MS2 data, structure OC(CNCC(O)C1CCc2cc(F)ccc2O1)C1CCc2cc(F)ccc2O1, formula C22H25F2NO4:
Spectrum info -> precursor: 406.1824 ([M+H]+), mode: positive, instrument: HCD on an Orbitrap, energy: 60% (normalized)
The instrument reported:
strong (>30%): 44.049 103.054 123.060 151.055
medium (5-30%): 58.065 109.045 125.040
weak (<5%): 133.045
